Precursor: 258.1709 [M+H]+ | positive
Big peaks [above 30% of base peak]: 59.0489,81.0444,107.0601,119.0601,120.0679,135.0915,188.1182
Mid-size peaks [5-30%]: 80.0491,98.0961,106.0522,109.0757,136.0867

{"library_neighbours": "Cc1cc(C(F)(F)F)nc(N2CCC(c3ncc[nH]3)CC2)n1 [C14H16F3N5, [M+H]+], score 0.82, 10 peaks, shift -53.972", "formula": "C14H19N5", "precursor_ion": "C14H20N5+", "fragments": "188.1182 C11H14N3+, 135.0915 C8H11N2+, 107.0601 C6H7N2+", "groups": "piperidine; imidazole", "smiles": "Cc1cnc(C)c(N2CCC(c3ncc[nH]3)CC2)n1", "instrument": "Orbitrap ID-X", "collision_energy": "NCE 60"}
